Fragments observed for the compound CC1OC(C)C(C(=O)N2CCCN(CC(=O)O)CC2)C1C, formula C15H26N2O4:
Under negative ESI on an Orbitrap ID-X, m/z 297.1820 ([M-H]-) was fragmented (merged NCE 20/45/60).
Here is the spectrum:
41.9982 22 CNO-
112.0767 25 C6H10NO-
157.0979 48 C7H13N2O2-
209.1658 218 C12H21N2O-
253.1916 180 C14H25N2O2-
297.1812 999 C15H25N2O4-
